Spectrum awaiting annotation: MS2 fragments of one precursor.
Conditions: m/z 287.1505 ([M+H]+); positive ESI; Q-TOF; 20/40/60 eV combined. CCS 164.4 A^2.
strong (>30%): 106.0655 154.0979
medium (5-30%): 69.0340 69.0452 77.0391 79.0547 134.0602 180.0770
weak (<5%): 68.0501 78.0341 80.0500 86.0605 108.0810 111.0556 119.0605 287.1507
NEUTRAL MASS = 286.1430
FORMULA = C15H18N4O2
SMILES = O=C(NC1CC(O)C1n1cccn1)c1[nH]ccc1C1CC1
